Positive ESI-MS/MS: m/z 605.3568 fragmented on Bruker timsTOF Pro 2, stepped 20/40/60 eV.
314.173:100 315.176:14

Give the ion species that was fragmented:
[2M+Na]+
Formula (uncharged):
C17H25NO3
Identify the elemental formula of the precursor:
C34H50N2NaO6+
Which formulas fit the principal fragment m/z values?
314.173 C17H25NNaO3+
